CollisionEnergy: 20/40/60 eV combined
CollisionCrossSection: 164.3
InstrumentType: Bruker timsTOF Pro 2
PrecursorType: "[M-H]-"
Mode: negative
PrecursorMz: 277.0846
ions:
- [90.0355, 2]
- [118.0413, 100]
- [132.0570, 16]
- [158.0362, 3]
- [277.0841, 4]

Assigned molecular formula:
C14H10N6O
Assign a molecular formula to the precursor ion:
C14H9N6O-
RDBE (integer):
13
Which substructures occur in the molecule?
amide, benzene ring, pyrazole, pyrimidine
Tentative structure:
O=C(Nc1cccc2cn[nH]c12)c1cnn2cccnc12
